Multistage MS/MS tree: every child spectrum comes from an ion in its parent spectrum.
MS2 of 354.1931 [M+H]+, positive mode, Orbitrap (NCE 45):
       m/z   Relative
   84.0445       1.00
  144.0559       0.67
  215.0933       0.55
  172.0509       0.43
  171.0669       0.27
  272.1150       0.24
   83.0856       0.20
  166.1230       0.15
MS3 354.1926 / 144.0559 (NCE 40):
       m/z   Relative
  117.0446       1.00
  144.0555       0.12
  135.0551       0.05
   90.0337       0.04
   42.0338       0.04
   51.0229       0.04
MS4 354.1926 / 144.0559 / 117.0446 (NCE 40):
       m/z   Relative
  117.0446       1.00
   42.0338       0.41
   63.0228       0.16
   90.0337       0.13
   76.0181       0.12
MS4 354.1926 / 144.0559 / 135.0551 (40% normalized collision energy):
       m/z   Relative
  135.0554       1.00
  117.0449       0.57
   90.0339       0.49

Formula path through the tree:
C19H24N5O2+, minus C11H18N2O2 gives C8H6N3+, minus CHN gives C7H5N2+
FORMULA: C19H23N5O2
SMILES: O=C(NC1CCN(C2CCCCC2)C1=O)c1ccnc(-c2ncc[nH]2)c1
